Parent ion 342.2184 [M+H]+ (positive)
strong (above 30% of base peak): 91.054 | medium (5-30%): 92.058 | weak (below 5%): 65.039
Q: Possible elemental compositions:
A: C20H27N3O2 (+2.3 ppm), C10H25F2N9O2 (+3.5 ppm), C15H28ClN7 (+4.8 ppm), C13H32N3O5P (+9.3 ppm), C18H26F3N3 (+9.5 ppm); 29 CHNOPSFCl formulas within 10 ppm
Q: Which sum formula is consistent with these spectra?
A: C20H27N3O2
Q: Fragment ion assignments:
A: 91.054 C7H7+, 65.039 C5H5+
Q: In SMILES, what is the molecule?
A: Cc1noc(C)c1CC(=O)N(C)C1CCN(Cc2ccccc2)CC1
Q: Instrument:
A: Bruker timsTOF Pro 2
Q: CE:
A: 60 eV
Q: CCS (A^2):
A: 180.3
